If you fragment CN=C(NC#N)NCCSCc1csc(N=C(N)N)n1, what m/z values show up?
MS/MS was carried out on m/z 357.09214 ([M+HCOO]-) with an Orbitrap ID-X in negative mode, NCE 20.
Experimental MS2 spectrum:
# S [>30%]
311.08539, 269.06375, 155.03928, 111.00187
# M [5-30%]
157.05486, 123.06718
# W [<5%]
187.01121, 144.98961, 97.05185
